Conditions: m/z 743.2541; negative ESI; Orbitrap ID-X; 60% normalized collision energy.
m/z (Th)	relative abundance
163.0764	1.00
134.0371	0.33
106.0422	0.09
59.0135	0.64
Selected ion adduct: [M-H]-
Q: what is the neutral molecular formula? C37H44O16
Parent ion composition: C37H43O16-
Fragment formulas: 163.0764 C10H11O2-, 134.0371 C8H6O2-, 106.0422 C7H6O-, 59.0135 C2H3O2-
Which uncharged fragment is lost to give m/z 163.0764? C27H32O14
Top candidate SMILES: CC(=O)OC(C)C(O)(Cc1ccc(O)cc1)C(=O)OC(C)C(O)(Cc1ccc(O)cc1)C(=O)OCc1ccc(OC2OC(CO)C(O)C(O)C2O)cc1
